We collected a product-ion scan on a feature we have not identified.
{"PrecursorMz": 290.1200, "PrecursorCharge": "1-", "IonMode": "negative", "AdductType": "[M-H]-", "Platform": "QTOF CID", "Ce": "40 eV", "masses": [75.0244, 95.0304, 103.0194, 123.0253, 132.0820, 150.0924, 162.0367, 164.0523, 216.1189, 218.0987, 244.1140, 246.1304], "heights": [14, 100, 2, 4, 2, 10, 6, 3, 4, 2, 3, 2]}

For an [M-H]- ion, the uncharged species has mass 290.1200 + 1.0073 = 291.1273 Da.
Mass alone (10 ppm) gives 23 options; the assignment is C16H18FNO3, error +0.7 ppm, RDBE 8.
Sub-formulas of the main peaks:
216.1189 C14H15FN-, loss of C2H2O3
164.0523 C9H7FNO-, loss of C7H10O2
162.0367 C9H5FNO-, loss of C7H12O2
150.0924 C9H12NO-, loss of C7H5FO2
123.0253 C7H4FO-, loss of C9H13NO2
95.0304 C6H4F-, loss of C10H13NO3
75.0244 C6H3-, loss of C10H14FNO3
The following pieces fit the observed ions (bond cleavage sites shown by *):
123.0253 *C(=O)c1cccc(F)c1
95.0304 *c1cccc(F)c1
75.0244 *c1cccc(*)c1
The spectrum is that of 1-(3-fluorobenzoyl)-octahydro-1H-indole-2-carboxylic acid, C16H18FNO3, SMILES O=C(O)C1CC2CCCCC2N1C(=O)c1cccc(F)c1.
